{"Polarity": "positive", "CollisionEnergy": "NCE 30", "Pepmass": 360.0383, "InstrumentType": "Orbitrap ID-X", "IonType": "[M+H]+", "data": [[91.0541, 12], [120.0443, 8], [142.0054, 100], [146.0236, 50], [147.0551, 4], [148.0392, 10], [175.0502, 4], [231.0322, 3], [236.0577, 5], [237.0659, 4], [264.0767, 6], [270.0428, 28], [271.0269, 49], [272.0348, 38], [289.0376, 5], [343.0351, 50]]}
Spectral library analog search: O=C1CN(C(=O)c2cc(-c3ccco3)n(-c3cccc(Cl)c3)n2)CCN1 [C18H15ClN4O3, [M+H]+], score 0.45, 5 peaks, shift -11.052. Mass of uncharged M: 359.0309. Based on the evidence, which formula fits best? C16H10ClN3O5.
